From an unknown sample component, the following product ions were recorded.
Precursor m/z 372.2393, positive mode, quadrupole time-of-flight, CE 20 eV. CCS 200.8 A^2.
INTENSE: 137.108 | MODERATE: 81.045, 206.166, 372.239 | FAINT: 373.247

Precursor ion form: [M+H]+. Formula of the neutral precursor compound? C20H29N5O2. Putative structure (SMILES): C(NC(C)=O)c1cc(OC2CCN(Cc3cnn(CC(C)C)c3)C2)ccn1.
